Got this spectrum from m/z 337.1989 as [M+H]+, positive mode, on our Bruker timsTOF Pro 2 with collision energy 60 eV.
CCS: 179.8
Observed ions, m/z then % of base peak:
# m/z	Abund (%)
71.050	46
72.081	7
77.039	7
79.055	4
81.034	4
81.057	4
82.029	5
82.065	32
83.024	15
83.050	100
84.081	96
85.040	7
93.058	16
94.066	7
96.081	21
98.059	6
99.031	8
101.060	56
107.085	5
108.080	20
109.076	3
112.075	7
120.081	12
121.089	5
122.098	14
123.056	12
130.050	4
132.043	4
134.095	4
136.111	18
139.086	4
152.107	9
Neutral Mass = 336.1910
Fragments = 101.060 C5H9O2+, 84.081 C5H10N+, 83.050 C5H7O+, 82.065 C5H8N+, 71.050 C4H7O+
Formula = C15H24N6O3
Rdbe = 7
Groups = urea, morpholine
Smiles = C1CC2(CO1)CN(C(=O)NCc1nnnn1C1CC1)CC(C)(C)O2
